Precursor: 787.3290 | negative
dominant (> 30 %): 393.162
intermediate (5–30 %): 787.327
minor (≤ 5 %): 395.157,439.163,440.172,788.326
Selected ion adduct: [2M-H]-. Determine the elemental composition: C18H26N4O4S. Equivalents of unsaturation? 8. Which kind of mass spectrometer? Bruker timsTOF Pro 2. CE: 20 eV. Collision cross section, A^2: 271.1.
